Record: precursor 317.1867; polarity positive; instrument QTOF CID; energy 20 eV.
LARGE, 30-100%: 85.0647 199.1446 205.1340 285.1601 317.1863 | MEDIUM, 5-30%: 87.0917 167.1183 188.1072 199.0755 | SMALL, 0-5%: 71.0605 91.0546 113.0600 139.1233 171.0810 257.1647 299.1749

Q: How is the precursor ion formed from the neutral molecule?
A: [M+H]+
Q: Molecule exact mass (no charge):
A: 316.1787
Q: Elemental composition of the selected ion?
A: C18H25N2O3+
Q: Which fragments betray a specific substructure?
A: 91.0546 = benzyl/tropylium
Q: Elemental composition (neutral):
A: C18H24N2O3
Q: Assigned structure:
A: COC1(C(=O)N2CCN(C(=O)Cc3ccccc3)CC2)CCC1
